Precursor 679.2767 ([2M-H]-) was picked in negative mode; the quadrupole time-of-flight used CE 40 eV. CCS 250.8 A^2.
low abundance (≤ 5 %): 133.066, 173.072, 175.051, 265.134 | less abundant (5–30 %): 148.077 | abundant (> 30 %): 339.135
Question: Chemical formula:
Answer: C19H20N2O4
Question: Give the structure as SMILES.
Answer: Cc1cc(C(=O)O)cc(C(=O)N(C)C2CCOC2c2cccnc2)c1
